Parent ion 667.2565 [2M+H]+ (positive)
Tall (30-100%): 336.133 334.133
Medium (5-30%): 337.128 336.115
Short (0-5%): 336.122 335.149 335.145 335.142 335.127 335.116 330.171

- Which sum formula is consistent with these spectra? C17H20ClN3O2
- Which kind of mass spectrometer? Bruker timsTOF Pro 2
- CE: 20 eV
- Collision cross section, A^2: 249.5
